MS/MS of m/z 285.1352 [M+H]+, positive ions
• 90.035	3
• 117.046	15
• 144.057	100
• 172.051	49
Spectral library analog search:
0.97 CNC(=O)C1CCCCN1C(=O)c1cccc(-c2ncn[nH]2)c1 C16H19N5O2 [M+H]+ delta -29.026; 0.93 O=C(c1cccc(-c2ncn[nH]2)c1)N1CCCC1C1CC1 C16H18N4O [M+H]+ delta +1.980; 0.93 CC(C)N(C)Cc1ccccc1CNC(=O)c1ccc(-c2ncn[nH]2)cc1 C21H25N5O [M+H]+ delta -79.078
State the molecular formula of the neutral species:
C15H16N4O2
Can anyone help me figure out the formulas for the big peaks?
172.051 C9H6N3O+, 144.057 C8H6N3+, 90.035 C6H4N+
Degree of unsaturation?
10
Moieties:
amide, benzene ring, morpholine
Which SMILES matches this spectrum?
C(=O)(c1cccc(-c2ncn[nH]2)c1)N1CCOCC12CC2
MS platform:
Bruker timsTOF Pro 2
CE:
40 eV
CCS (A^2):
165.4
